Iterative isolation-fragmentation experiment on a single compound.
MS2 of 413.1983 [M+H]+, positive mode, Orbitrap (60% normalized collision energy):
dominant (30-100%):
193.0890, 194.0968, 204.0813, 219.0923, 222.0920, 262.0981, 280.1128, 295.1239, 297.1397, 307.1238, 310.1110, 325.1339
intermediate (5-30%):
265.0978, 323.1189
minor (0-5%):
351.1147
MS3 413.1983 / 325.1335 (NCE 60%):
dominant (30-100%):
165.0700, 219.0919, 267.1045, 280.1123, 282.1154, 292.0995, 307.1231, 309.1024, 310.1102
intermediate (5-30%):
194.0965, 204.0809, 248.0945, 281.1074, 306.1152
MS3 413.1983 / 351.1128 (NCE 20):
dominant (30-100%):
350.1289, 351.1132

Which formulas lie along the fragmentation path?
C25H25N4O2+, minus C3H8N2O gives C22H17N2O+
C25H25N4O2+, minus C2H10N2 gives C23H15N2O2+
Formula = C25H24N4O2
Smiles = CN(C)Cc1cccc(N=C(c2ccccc2)c2c(O)[nH]c3cc(C(N)=O)ccc23)c1
